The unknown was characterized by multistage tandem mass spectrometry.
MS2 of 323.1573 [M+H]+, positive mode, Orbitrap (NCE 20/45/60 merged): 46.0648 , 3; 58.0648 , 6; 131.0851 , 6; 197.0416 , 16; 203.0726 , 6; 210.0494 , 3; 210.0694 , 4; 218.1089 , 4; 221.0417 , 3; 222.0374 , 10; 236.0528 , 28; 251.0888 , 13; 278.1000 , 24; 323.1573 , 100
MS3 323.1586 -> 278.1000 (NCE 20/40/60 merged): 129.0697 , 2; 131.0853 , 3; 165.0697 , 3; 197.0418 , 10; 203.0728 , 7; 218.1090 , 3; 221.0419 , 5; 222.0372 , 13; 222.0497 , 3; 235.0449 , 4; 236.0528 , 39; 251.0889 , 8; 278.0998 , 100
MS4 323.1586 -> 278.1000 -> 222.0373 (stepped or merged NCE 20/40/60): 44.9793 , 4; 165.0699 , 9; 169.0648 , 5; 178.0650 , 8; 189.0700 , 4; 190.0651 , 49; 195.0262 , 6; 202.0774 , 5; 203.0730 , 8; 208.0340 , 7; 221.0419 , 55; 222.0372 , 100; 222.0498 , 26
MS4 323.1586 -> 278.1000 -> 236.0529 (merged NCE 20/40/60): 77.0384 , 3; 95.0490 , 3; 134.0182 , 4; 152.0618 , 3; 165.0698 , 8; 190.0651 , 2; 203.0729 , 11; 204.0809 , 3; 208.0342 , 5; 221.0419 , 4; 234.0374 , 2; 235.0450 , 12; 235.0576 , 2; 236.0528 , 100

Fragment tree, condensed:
C20H23N2S+ -(C2H7N)-> C18H16NS+ -(C4H8)-> C14H8NS+
C20H23N2S+ -(C2H7N)-> C18H16NS+ -(C3H6)-> C15H10NS+
Give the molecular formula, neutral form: C20H22N2S. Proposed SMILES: C1(C#N)c2ccccc2Sc2ccccc2C1CCCN(C)C.
